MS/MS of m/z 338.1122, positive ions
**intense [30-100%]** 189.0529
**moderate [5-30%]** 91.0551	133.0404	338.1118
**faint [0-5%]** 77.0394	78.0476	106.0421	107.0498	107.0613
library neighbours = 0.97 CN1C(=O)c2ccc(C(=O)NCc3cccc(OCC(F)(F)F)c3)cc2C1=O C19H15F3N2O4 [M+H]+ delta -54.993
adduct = [M+H]+
candidate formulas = C13H15F4N3O3 (-0.1 ppm), C18H18ClF2NO (+1.3 ppm), C16H14F3N3O2 (+3.3 ppm), C21H17ClFN (+4.7 ppm), C15H22ClF2NOS (-8.7 ppm); 71 CHNOPSFCl formulas within 10 ppm
formula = C16H14F3N3O2
fragments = 189.0529 C9H8F3O+
smiles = Cn1cc(C#N)cc1C(=O)NCc1cccc(OCC(F)(F)F)c1
instrument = Bruker timsTOF Pro 2
collision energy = stepped 20/40/60 eV
ccs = 180.6
